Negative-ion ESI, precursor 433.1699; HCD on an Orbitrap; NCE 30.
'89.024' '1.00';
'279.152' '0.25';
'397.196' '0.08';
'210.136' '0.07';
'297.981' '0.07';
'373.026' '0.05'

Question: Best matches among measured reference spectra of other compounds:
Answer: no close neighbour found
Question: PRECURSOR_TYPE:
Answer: [M+Cl]-
Question: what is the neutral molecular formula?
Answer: C23H27FN2O3
Question: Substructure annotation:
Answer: amide; alcohol; benzene ring; piperidine; aryl fluoride
Question: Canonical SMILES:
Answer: CC(O)(CNC(=O)C1CCCN(C(=O)Cc2ccccc2)C1)c1ccc(F)cc1
